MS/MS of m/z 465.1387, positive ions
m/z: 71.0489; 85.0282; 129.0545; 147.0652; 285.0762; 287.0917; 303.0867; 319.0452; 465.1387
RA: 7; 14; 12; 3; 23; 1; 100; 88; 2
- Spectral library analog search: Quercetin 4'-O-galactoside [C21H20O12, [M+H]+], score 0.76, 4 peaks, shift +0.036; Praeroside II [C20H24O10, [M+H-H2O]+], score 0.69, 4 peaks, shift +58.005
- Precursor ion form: [M+H]+
- Deduce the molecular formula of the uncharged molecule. C22H24O11
- Elemental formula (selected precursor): C22H25O11+
- Peak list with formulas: 303.0867 C16H15O6+, 285.0762 C16H13O5+, 129.0545 C6H9O3+, 85.0282 C4H5O2+, 71.0489 C4H7O+
- In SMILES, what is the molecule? COc1cc(O)c2c(=O)cc(C3(O)C=CC(OC4OC(CO)C(O)C(O)C4O)C=C3)oc2c1
- Instrument: Orbitrap ID-X
- Which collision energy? NCE 15%
